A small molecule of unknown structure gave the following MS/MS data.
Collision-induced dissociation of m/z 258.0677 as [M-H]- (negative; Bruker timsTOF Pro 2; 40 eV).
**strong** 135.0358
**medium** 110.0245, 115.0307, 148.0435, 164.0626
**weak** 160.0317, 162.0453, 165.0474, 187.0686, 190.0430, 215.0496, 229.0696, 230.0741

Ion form [M-H]-; neutral M computed as 258.0677 + 1.0073 = 259.0750.
Mass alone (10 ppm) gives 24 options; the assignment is C13H10FN3O2, error -2.8 ppm, RDBE 10.
Key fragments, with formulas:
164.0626 C8H7FN3-, loss of C5H2O2
148.0435 C8H5FN2-, loss of C5H4NO2
135.0358 C7H4FN2-, loss of C6H5NO2
115.0307 C7H3N2-, loss of C6H6FNO2
110.0245 C5H4NO2-, loss of C8H5FN2
Name: N-[(5-fluoro-1H-1,3-benzodiazol-2-yl)methyl]furan-3-carboxamide; Formula: C13H10FN3O2; SMILES: O=C(NCc1nc2cc(F)ccc2[nH]1)c1ccoc1
